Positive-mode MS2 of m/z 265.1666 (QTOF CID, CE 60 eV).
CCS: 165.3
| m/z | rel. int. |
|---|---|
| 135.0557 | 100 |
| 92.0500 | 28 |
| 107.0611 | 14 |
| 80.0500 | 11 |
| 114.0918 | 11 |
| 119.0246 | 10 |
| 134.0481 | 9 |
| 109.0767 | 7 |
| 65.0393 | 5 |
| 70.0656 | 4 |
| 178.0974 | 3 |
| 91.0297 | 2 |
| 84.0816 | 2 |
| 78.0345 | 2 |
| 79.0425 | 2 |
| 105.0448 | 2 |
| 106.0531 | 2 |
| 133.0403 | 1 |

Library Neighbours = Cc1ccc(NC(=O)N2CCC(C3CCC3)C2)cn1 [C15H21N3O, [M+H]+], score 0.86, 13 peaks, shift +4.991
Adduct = [M+H]+
Formula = C13H20N4O2
Fragments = 135.0557 C7H7N2O+, 107.0611 C6H7N2+, 92.0500 C6H6N+
Smiles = Cc1cnccc1NC(=O)NCCN1CCOCC1
